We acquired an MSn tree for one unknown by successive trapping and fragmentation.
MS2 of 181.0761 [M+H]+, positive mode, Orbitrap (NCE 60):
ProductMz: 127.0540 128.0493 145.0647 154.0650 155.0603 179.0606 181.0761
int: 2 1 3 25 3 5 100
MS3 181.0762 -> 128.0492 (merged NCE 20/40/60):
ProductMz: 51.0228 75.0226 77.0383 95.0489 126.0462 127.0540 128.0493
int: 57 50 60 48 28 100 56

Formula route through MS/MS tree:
C12H9N2+ -(C3H3N)-> C9H6N+
Assigned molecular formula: C12H8N2. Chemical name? 1,10-phenanthroline. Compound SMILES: c1ccnc2c1ccc1cccnc12.
